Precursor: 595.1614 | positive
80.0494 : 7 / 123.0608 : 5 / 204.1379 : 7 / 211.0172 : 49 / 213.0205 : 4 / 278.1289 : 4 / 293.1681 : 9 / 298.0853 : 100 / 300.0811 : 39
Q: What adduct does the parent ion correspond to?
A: [2M+H]+
Q: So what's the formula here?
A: C14H16ClNO4
Q: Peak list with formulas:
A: 80.0494 C5H6N+
Q: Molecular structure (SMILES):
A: O=C(c1cc(Cl)c2c(c1)OCCCO2)N1CCC1CO
Q: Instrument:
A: Bruker timsTOF Pro 2
Q: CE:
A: 40 eV
Q: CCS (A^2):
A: 228.7
